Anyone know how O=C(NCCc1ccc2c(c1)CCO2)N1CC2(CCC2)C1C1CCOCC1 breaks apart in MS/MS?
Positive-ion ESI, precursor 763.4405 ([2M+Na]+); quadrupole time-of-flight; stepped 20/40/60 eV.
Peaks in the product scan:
- 121.1023/2 C9H13+
- 147.0812/12 C10H11O+
- 165.1290/2 C11H17O+
- 182.1546/13 C11H20NO+
- 190.0872/5 C11H12NO2+
- 207.1130/6 C11H15N2O2+
- 219.1140/3
- 237.0907/5
- 393.2156/100 C22H30N2NaO3+
